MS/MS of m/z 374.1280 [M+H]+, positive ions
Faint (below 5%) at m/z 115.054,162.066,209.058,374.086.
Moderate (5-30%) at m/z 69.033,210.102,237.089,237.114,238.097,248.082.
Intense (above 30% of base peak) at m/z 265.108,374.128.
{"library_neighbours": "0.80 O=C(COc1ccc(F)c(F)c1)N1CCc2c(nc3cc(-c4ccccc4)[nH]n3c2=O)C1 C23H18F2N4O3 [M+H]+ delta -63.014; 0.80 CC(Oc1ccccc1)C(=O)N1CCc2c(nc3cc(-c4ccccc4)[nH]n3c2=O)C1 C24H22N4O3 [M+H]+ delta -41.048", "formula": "C17H19N5O3S", "precursor_ion": "C17H20N5O3S+", "fragments": "265.108 C15H13N4O+, 237.114 C14H13N4+, 210.102 C13H12N3+", "smiles": "CN(C)S(=O)(=O)N1CCc2c(nc3cc(-c4ccccc4)[nH]n3c2=O)C1", "name": "N~6~,N~6~-DIMETHYL-9-OXO-2-PHENYL-5,7,8,9-TETRAHYDROPYRAZOLO[1,5-A]PYRIDO[3,4-D]PYRIMIDINE-6(1H)-SULFONAMIDE", "instrument": "Orbitrap ID-X", "collision_energy": "merged NCE 20/45/60"}
